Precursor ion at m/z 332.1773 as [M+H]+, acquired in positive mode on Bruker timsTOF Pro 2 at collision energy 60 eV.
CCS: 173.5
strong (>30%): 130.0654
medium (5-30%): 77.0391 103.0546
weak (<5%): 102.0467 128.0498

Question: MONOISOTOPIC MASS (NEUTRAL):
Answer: 331.1696
Question: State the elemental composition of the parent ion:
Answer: C18H23FN3O2+
Question: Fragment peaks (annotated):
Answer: 130.0654 C9H8N+, 77.0391 C6H5+
Question: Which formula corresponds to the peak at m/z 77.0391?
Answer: C6H5+
Question: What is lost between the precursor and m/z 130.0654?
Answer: C9H15FN2O2
Question: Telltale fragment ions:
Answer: 77.0391 = phenyl
Question: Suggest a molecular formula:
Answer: C18H22FN3O2
Question: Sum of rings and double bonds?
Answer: 9
Question: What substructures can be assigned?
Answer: amide; tertiary amine; benzene ring; indole; morpholine; pyrrolidine
Question: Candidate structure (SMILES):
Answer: O=C(C1CC(F)CN1Cc1cccc2cc[nH]c12)N1CCOCC1
